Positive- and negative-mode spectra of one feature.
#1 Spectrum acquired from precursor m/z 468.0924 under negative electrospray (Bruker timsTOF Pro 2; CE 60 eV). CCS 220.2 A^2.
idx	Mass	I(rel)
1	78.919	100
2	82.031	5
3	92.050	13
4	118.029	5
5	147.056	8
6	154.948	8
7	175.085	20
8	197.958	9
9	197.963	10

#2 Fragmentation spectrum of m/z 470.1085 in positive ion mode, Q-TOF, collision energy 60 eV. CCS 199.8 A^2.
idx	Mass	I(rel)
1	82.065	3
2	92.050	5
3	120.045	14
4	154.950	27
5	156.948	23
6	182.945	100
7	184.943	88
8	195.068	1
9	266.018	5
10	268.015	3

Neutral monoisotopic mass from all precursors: 469.0997 from 468.0924 as [M-H]-; 469.1012 from 470.1085 as [M+H]+.
Identify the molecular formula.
C23H24BrN3O3
Which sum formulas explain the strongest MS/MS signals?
from the [M-H]- precursor, 154.948 C6H4Br-; 147.056 C8H7N2O-; 92.050 C6H6N-; 82.031 C4H4NO-; 78.919 Br-
Which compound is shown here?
1-(4-bromobenzoyl)-N-[3-(cyclopropylcarbamoyl)phenyl]piperidine-4-carboxamide
Structure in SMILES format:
O=C(NC1CC1)c1cccc(NC(=O)C2CCN(C(=O)c3ccc(Br)cc3)CC2)c1
